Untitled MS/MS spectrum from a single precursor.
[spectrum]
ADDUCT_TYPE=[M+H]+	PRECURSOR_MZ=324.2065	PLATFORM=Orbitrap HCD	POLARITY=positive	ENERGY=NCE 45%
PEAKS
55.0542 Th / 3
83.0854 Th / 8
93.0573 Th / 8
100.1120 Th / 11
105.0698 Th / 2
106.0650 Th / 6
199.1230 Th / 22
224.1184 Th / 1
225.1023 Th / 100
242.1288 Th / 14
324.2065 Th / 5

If [M+H]+ is correct, the neutral compound is 324.2065 - 1.0073 = 323.1992 Da.
My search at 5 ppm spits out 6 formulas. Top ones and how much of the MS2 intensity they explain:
C10H23F2N9O -0.4 ppm, 31%
C20H25N3O -1.7 ppm, 100%
C15H25F4N3 +2.4 ppm, 17%
C12H27ClFN7 -2.6 ppm, 82%
C13H22FN9 +3.1 ppm, 35%
C20H25N3O explains the most fragment signal, so it is taken as the formula (-1.7 ppm, 10 rings plus double bonds).
Fragment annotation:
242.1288 C14H16N3O+, loss of C6H10
225.1023 C14H13N2O+, loss of C6H13N
199.1230 C13H15N2+, loss of C7H11NO
106.0650 C7H8N+, loss of C13H18N2O
100.1120 C6H14N+, loss of C14H12N2O
93.0573 C6H7N+, loss of C14H19N2O
83.0854 C6H11+, loss of C14H15N3O
These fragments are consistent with N-cyclohexyl-N'-{3-[2-(2-pyridinyl)ethyl]phenyl}urea, C20H25N3O (O=C(Nc1cccc(CCc2ccccn2)c1)NC1CCCCC1).
